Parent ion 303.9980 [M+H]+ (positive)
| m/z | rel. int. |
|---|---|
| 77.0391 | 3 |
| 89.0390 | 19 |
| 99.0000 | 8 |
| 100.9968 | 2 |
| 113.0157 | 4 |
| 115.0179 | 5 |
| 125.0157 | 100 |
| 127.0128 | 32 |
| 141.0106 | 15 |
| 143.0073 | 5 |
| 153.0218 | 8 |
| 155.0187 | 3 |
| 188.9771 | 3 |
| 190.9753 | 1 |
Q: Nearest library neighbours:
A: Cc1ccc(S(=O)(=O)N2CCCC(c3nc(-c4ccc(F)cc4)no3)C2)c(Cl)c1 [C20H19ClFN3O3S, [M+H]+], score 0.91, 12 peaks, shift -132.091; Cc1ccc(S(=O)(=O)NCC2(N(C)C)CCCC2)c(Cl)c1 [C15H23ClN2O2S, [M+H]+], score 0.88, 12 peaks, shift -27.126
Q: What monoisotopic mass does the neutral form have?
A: 302.9903
Q: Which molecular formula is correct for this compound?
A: C10H10ClN3O2S2
Q: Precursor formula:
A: C10H11ClN3O2S2+
Q: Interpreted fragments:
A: 125.0157 C7H6Cl+, 113.0157 C6H6Cl+, 89.0390 C7H5+
Q: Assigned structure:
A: Cc1ccc(S(=O)(=O)Nc2nnc(C)s2)c(Cl)c1
Q: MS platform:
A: Bruker timsTOF Pro 2
Q: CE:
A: 40 eV
Q: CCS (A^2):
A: 160.2
